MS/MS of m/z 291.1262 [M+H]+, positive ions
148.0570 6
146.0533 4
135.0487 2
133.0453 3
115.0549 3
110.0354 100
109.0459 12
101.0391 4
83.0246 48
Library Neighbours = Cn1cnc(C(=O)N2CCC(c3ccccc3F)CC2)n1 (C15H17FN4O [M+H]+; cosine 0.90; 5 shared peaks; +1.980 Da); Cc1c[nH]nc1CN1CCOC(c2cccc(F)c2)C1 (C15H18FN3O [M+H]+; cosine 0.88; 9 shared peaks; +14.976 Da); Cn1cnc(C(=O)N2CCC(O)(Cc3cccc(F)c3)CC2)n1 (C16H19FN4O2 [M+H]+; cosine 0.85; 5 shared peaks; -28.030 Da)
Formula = C14H15FN4O2
Diagnostic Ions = 109.0459 = fluorobenzyl
Smiles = N1(C(=O)c2cnn(C)n2)CCOC(c2ccccc2F)C1
Instrument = Bruker timsTOF Pro 2
Collision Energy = 60 eV
Ccs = 162.9
